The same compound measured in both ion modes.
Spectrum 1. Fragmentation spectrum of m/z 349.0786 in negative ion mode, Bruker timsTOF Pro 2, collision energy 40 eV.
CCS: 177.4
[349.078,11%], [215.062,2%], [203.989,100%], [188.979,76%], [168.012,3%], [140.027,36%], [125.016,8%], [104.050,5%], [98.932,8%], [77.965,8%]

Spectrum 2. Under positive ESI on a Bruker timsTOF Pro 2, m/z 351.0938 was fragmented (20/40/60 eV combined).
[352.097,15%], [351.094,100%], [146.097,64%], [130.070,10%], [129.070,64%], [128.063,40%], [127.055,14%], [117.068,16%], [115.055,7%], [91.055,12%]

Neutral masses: 350.0859 from 349.0786 as [M-H]-; 350.0865 from 351.0938 as [M+H]+.
- What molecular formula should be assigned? C17H19ClN2O2S
- Top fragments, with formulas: from the [M-H]- precursor, 203.989 C7H7ClNO2S-, 188.979 C7H6ClO2S-, 125.016 C7H6Cl-, 77.965 NO2S-
- Which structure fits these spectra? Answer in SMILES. Cc1ccc(Cl)c(S(=O)(=O)NC2CNCC2c2ccccc2)c1
